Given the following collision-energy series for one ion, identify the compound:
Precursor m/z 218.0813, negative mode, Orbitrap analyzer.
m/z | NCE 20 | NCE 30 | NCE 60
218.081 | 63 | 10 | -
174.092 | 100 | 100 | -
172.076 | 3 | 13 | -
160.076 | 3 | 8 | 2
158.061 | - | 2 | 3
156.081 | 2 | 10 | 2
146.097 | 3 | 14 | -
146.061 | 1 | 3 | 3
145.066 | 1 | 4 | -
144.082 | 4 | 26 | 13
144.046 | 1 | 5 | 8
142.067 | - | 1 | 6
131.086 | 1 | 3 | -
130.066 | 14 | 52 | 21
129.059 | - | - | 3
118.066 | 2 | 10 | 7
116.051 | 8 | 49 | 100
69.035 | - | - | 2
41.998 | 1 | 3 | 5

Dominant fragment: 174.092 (C11H12NO-) at low energy, 116.051 (C8H6N-) at high energy.
What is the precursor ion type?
[M-H]-
Which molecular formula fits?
C12H13NO3
Please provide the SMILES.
c12ccccc1N(CC(=O)O)C(=O)CCC2
